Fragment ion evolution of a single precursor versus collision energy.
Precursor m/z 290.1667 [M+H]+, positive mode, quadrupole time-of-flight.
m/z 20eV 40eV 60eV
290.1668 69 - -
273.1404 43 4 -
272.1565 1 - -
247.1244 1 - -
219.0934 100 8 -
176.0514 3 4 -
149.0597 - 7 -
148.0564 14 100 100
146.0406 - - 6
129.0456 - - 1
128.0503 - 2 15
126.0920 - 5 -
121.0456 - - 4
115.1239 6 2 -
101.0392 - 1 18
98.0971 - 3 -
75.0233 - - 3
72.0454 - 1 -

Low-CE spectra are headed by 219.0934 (C12H12FN2O+); high-CE spectra are headed by 148.0564 (C9H7FN+).
Question: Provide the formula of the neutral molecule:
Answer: C16H20FN3O
Question: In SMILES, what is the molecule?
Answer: CC1(C)CNCCN1C(=O)Cc1c[nH]c2cc(F)ccc12
